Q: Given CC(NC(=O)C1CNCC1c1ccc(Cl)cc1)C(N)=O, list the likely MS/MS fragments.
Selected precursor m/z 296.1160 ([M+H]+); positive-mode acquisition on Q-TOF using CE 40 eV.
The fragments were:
(208.052) 100 C11H11ClNO+ | (179.026) 88 C10H8ClO+ | (144.057) 85 | (163.032) 51 C10H8Cl+ | (128.062) 50 C10H8+ | (151.031) 46 C9H8Cl+ | (125.016) 39 C7H6Cl+
Ion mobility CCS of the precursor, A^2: 173.1
